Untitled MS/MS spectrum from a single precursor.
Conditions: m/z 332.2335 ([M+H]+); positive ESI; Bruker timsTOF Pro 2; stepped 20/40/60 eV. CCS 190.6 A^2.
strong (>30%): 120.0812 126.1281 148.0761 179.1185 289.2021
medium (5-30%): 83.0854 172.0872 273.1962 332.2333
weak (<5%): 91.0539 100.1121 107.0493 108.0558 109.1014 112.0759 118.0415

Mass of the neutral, [M+H]+ basis: 332.2335 - 1.0073 = 331.2262 Da
Neutral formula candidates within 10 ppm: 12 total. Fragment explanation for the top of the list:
C19H29N3O2 +0.7 ppm, 93%
C14H30ClN7 +3.3 ppm, 72%
C12H26FN9O +5.4 ppm, 80%
Note: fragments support C19H29N3O2 best. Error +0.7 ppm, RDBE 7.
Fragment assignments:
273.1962 C17H25N2O+, loss of C2H5NO
179.1185 C10H15N2O+, loss of C9H15NO
172.0872 C10H10N3+, loss of C9H20O2
148.0761 C9H10NO+, loss of C10H20N2O
126.1281 C8H16N+, loss of C11H14N2O2
120.0812 C8H10N+, loss of C11H20N2O2
83.0854 C6H11+, loss of C13H19N3O2
Structural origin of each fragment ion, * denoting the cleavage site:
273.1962 *c1ccc(CN(C)C(=O)C(N)CC2CCCCC2)cc1
179.1185 *N(C)Cc1ccc(C(=O)NC)cc1
148.0761 *Cc1ccc(C(=O)NC)cc1
126.1281 *C(N)CC1CCCCC1
With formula C19H29N3O2, the structure that explains the spectrum is CNC(=O)c1ccc(CN(C)C(=O)C(N)CC2CCCCC2)cc1.
